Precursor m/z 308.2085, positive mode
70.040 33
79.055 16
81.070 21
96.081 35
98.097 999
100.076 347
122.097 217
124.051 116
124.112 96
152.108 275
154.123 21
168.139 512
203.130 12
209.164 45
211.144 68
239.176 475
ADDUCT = [M+H]+
CANDIDATE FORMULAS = C15H25N5O2 (+1.3 ppm), C12H26FN5O3 (-2.4 ppm), C14H30ClN3O2 (-4.7 ppm); 9 CHNOPSFCl formulas within 10 ppm
FORMULA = C15H25N5O2
FRAGMENTS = 239.176 C13H23N2O2+; 168.139 C10H18NO+; 152.108 C9H14NO+; 124.112 C8H14N+; 124.051 C5H6N3O+; 122.097 C8H12N+; 100.076 C5H10NO+; 98.097 C6H12N+
SMILES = O=C(CCn1cncn1)N1CCC(CN2CCOCC2)CC1
INSTRUMENT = Bruker timsTOF Pro 2
COLLISION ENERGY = 40 eV
CCS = 164.6
